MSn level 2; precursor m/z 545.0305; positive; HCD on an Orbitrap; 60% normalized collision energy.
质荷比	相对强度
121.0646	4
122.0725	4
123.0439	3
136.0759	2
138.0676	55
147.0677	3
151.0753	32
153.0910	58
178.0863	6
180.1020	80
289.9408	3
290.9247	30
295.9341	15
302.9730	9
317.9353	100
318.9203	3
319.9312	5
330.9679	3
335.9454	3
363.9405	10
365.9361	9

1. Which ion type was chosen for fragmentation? [M+H]+
2. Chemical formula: C23H17Cl2F3N2O4S
3. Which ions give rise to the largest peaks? 317.9353 C12H4Cl2F2NOS+; 180.1020 C10H14NO2+; 153.0910 C9H13O2+
4. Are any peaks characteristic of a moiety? 121.0646 = methoxybenzyl
5. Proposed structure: COc1cc2c(cc1OC)CN(C(=O)c1c(Sc3c(Cl)cccc3Cl)cc(C(F)(F)F)[nH]c1=O)C2
